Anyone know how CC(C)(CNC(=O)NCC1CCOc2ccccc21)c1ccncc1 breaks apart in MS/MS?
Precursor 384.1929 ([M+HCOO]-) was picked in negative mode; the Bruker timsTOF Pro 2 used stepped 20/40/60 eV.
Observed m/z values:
{"mz": [384.1926, 338.1875, 217.0980, 192.1137, 162.0930, 145.0664, 135.0800, 120.0818, 106.0419],
 "intensity": [100.0, 92.9, 6.7, 66.7, 25.7, 17.5, 2.0, 19.1, 7.2],
 "assignment": ["", "C20H24N3O2-", "C12H13N2O2-", "C10H14N3O-", "C10H12NO-", "C10H9O-", "C9H11O-", "C8H10N-", ""]}
CCS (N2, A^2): 198.4
